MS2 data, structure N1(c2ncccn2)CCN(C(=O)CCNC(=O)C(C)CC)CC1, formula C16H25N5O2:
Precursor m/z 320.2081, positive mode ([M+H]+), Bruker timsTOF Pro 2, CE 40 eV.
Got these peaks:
[85.0651, 12%] "C5H9O+"
[86.0968, 16%] "C5H12N+"
[98.0604, 3%] "C5H8NO+"
[114.0917, 5%] "C6H12NO+"
[122.0716, 100%] "C6H8N3+"
[148.0875, 38%] "C8H10N3+"
[149.0846, 13%]
[156.1024, 10%] "C8H14NO2+"
[163.0979, 6%] "C8H11N4+"
[165.1141, 93%] "C8H13N4+"
[175.0982, 9%] "C9H11N4+"
[176.0822, 3%] "C9H10N3O+"
[191.0934, 10%] "C9H11N4O+"
[207.1246, 3%] "C10H15N4O+"
[219.1251, 58%] "C11H15N4O+"
[236.1513, 3%] "C11H18N5O+"
